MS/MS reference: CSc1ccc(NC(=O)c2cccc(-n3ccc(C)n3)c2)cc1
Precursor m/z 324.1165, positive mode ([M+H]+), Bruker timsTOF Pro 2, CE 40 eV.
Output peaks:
116.0501	16
130.0659	8
138.0380	10	C7H8NS+
157.0765	100	C10H9N2+
159.0923	5	C10H11N2+
185.0716	85	C11H9N2O+
Ion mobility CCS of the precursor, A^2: 184.5
